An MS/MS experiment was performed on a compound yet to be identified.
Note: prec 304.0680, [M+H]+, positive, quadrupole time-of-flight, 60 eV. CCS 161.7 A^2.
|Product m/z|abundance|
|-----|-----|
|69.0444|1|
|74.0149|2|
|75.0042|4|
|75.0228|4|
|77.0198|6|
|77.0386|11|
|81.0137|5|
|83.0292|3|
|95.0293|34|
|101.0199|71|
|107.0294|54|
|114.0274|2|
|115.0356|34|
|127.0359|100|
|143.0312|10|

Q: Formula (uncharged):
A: C10H11F2N5O2S
Q: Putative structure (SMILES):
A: Cc1cc(S(=O)(=O)NCc2nnn(C)n2)c(F)cc1F
